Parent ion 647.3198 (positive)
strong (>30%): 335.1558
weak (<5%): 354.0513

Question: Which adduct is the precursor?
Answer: [2M+Na]+
Question: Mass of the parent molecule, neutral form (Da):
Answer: 312.1649
Question: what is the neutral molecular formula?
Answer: C16H22F2N2O2
Question: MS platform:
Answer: Bruker timsTOF Pro 2
Question: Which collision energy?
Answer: 20 eV
Question: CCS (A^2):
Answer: 227.4
